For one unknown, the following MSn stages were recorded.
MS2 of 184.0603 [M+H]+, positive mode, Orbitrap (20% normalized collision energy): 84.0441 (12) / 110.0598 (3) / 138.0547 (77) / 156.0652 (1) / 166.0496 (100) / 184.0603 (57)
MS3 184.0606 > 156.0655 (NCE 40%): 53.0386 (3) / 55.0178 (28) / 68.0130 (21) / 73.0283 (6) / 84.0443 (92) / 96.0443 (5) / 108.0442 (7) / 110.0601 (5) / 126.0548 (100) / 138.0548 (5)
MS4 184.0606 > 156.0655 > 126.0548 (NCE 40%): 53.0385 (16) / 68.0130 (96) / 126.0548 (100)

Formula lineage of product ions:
C8H10NO4+ -(CO)-> C7H10NO3+ -(CH2O)-> C6H8NO2+
1. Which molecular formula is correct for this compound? C8H9NO4
2. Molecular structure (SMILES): c1c(O)cc(C)n(CC(=O)O)c1=O
